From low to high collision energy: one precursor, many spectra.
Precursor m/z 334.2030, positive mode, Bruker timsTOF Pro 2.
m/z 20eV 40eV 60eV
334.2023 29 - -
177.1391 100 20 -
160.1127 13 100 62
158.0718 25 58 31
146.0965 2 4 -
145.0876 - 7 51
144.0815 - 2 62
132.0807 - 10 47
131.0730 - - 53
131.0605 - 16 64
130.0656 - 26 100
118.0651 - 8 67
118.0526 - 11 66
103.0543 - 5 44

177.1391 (C11H17N2+) dominates at low energy and 130.0656 (C9H8N+) at high energy.
ADDUCT: [M+H]+
FORMULA: C20H23N5
SMILES: c1cncc(-c2n[nH]cc2CNCC2Cc3ccccc3N(C)C2)c1
